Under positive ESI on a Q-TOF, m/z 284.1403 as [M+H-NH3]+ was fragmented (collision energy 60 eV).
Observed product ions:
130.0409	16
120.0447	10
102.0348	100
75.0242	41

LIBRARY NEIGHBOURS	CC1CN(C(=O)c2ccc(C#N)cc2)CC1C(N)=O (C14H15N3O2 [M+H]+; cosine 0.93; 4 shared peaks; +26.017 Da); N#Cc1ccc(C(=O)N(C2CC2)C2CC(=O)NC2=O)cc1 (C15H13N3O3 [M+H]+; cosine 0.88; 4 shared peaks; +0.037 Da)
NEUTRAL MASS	300.1586
FORMULA	C16H20N4O2
FRAGMENTS	120.0447 C7H6NO+, 102.0348 C7H4N+, 75.0242 C6H3+
SMILES	CC1CCCN(C(=O)c2ccc(-c3ncon3)cc2)C1CN
NAME	1-{3-methyl-1-[4-(1,2,4-oxadiazol-3-yl)benzoyl]piperidin-2-yl}methanamine
